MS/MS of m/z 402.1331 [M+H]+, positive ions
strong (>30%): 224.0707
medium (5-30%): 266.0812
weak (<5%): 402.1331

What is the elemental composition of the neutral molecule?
C24H19NO5
Give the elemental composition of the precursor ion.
C24H20NO5+
Functional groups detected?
ester; lactam; benzene ring
Assigned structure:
CC(=O)Oc1ccc(C2(c3ccc(OC(C)=O)cc3)C(=O)Nc3ccccc32)cc1
So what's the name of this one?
Oxyphenisatin acetate
Which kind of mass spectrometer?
Orbitrap ID-X
Which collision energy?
NCE 15%
